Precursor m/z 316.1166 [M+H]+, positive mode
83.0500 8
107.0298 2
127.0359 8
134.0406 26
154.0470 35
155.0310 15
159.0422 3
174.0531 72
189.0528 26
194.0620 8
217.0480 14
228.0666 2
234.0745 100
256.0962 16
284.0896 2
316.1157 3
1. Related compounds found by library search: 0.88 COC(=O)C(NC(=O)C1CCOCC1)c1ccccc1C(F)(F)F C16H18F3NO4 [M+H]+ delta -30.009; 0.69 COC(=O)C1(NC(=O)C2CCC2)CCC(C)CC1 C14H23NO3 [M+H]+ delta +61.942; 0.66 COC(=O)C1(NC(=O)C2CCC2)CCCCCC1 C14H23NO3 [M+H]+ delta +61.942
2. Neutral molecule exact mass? 315.1082
3. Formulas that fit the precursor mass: C10H20ClF2N5S (-0.9 ppm), C15H16F3NO3 (+3.5 ppm), C21H17NS (+3.7 ppm), C8H22ClN7S2 (+8.4 ppm), C18H13N5O (-8.5 ppm); 47 CHNOPSFCl formulas within 10 ppm
4. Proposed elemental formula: C15H16F3NO3
5. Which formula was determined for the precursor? C15H17F3NO3+
6. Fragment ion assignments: 256.0962 C15H14NO3+; 234.0745 C10H11F3NO2+; 217.0480 C10H8F3O2+; 189.0528 C9H8F3O+; 174.0531 C8H7F3N+; 159.0422 C8H6F3+; 127.0359 C7H5F2+; 83.0500 C5H7O+
7. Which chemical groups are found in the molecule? ester; amide; methoxy; benzene ring; trifluoromethyl
8. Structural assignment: COC(=O)C(NC(=O)C1CCC1)c1ccccc1C(F)(F)F
9. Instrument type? Bruker timsTOF Pro 2
10. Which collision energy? 20/40/60 eV combined
11. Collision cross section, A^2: 162.6
